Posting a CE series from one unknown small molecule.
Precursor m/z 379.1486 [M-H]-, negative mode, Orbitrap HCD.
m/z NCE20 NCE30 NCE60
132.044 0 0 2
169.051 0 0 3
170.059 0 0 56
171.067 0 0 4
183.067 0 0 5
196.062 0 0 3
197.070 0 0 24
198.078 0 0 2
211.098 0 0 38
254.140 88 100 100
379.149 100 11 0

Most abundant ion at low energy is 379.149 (C17H18F3N6O-); at high energy it is 254.140 (C14H16N5-).
{"fragments": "254.140 C14H16N5-, 211.098 C12H11N4-, 197.070 C10H7N5-, 170.059 C9H6N4-", "formula": "C17H19F3N6O", "smiles": "CCC1CN(C(=O)NCC(F)(F)F)CC1c1cnc2cnc3[nH]ccc3n12", "name": "Upadacitinib"}
